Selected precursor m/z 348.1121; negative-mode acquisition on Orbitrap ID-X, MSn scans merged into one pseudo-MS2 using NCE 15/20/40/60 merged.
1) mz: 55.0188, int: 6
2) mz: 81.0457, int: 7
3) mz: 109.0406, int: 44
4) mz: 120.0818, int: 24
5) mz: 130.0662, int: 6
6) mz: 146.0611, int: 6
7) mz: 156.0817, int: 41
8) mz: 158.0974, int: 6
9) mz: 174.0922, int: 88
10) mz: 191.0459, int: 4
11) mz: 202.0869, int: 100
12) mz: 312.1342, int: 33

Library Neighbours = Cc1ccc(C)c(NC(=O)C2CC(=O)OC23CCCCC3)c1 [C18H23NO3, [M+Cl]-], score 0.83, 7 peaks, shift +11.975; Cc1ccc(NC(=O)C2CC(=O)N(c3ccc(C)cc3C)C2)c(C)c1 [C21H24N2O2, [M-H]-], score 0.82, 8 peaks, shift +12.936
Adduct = [M+Cl]-
Neutral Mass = 313.1426
Formula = C17H19N3O3
Fragments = 312.1342 C17H18N3O3-, 202.0869 C12H12NO2-, 174.0922 C11H12NO-, 156.0817 C11H10N-, 146.0611 C9H8NO-, 120.0818 C8H10N-, 109.0406 C5H5N2O-, 81.0457 C4H5N2-
Smiles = c1ccc(C=NNC(=O)CCC(=O)Nc2ccc(C)cc2C)o1
Name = N-(2,4-dimethylphenyl)-4-[2-(2-furylmethylene)hydrazino]-4-oxobutanamide
